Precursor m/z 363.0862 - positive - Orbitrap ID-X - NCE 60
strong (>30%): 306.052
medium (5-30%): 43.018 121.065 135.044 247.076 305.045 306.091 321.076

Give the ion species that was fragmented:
[M+H-2H2O]+
Write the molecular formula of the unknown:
C21H18O8
Which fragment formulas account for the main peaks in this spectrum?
321.076 C19H13O5+, 306.052 C18H10O5+, 135.044 C8H7O2+, 121.065 C8H9O+, 43.018 C2H3O+
What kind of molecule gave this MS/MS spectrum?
Benzenoids > Naphthacenes
Biosynthetic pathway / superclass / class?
Polyketides; Polycyclic aromatic polyketides; Anthracyclines
Identify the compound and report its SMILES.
COc1cccc2c1C(=O)c1c(O)c3c(c(O)c1C2=O)CC(O)(C(C)=O)CC3O
Assigned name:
Daunomycinone
Which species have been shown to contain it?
Streptomyces coeruleorubidus, Streptomyces peucetius
